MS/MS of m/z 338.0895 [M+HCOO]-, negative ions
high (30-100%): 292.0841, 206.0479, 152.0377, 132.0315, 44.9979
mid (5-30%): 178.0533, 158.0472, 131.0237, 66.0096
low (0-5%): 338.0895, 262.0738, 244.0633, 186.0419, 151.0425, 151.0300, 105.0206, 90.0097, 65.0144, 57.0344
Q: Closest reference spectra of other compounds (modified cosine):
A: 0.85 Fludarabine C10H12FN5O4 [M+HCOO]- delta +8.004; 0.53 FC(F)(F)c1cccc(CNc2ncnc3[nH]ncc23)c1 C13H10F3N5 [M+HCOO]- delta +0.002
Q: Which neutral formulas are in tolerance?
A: C11H16FNO7 (+0.7 ppm), C7H13ClFN9O (-0.9 ppm), C8H16F4N3O2P (-1.1 ppm), C9H16ClF4N3O (-1.7 ppm), C12H12FN5O3 (-3.8 ppm); 18 CHNOPSFCl formulas within 5 ppm
Q: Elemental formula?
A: C12H12FN5O3
Q: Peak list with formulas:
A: 292.0841 C12H11FN5O3-, 206.0479 C8H5FN5O-, 178.0533 C7H5FN5-, 152.0377 C5H3FN5-, 132.0315 C5H2N5-
Q: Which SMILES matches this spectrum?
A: C#CC1(CO)OC(n2cnc3c(N)nc(F)nc32)CC1O
Q: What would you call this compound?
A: Islatravir
Q: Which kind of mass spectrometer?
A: Orbitrap ID-X, MSn scans merged into one pseudo-MS2
Q: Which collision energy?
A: stepped or merged NCE 15/20/40/60
